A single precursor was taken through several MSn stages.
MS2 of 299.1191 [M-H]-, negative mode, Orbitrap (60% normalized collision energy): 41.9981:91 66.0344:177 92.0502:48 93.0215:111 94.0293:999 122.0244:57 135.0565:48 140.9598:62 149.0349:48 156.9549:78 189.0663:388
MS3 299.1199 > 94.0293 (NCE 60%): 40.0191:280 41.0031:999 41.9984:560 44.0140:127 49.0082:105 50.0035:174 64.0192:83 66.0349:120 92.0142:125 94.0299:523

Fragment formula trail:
C17H16FN2O2- -(C12H12FNO)-> C5H4NO-
{"formula": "C17H17FN2O2", "smiles": "c1cc(F)ccc1CC1CCN(C(=O)c2cc[nH]c(=O)c2)C1"}
